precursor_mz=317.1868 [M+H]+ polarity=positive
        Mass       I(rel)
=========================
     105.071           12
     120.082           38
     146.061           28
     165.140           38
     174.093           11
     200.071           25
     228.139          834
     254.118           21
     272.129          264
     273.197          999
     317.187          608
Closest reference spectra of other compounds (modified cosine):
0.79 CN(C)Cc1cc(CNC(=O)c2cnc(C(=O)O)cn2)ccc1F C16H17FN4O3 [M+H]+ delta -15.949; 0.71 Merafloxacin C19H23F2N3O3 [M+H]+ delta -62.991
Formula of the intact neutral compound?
C18H24N2O3
Formula, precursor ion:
C18H25N2O3+
Major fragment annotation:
273.197 C17H25N2O+, 272.129 C16H18NO3+, 228.139 C15H18NO+, 165.140 C10H17N2+, 120.082 C8H10N+
Which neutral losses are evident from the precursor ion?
CO2 (carbon dioxide) to 273.197; C2H7N (dimethylamine or ethylamine) to 272.129
From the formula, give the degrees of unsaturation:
8
Can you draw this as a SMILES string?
c1cc(CCN(C)C)ccc1NC(=O)C1(C(=O)O)CC=CCC1
Instrument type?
Bruker timsTOF Pro 2
Which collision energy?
20 eV
CCS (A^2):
185.0
